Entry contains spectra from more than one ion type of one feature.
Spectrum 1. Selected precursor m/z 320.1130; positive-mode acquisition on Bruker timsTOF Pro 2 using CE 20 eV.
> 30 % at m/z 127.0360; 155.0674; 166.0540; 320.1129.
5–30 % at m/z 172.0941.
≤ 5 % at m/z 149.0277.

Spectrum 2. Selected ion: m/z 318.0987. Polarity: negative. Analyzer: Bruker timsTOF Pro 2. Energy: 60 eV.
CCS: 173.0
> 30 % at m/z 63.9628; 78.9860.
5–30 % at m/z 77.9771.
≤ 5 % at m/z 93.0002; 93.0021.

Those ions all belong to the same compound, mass 319.1057 from 320.1130 as [M+H]+, 319.1060 from 318.0987 as [M-H]-.
Formula: C14H19F2NO3S
Fragments: from the [M-H]- precursor, 78.9860 CH3O2S-, 77.9771 CH2O2S-, 63.9628 O2S-
Smiles: CCCS(=O)(=O)CC(=O)NCC(C)c1ccc(F)c(F)c1
Name: N-[2-(3,4-difluorophenyl)propyl]-2-(propane-1-sulfonyl)acetamide
